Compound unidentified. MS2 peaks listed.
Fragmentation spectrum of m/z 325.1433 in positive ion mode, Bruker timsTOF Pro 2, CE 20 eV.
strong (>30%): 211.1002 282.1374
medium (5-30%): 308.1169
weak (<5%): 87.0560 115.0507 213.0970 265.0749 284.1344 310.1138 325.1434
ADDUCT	[M+H]+
NEUTRAL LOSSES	H3N (ammonia) to 308.1169, CHNO (isocyanic acid) to 282.1374
FORMULA	C15H21ClN4O2
SMILES	Cc1c(Cl)cccc1N1CCN(C(=O)C(C)NC(N)=O)CC1
